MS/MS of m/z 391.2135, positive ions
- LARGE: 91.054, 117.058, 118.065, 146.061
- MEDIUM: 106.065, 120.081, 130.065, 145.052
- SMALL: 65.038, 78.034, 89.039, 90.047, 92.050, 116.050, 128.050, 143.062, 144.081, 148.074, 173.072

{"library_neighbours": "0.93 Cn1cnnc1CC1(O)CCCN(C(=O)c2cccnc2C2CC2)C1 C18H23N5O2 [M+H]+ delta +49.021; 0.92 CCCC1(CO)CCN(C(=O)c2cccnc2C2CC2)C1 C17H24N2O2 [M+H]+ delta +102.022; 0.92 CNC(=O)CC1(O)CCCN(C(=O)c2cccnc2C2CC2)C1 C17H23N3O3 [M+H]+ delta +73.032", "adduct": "[M+H]+", "candidate_formulas": "C11H29F2N8O3P (-1.6 ppm), C23H26N4O2 (+1.7 ppm), C16H31FN6S2 (+6.8 ppm); 77 CHNOPSFCl formulas within 10 ppm", "formula": "C23H26N4O2", "groups": "amide, pyridine, piperazine", "name": "(2S)-1,4-bis(2-cyclopropylpyridine-3-carbonyl)-2-methylpiperazine", "smiles": "CC1CN(C(=O)c2cccnc2C2CC2)CCN1C(=O)c1cccnc1C1CC1", "instrument": "Bruker timsTOF Pro 2", "collision_energy": "60 eV", "ccs": "198.3"}
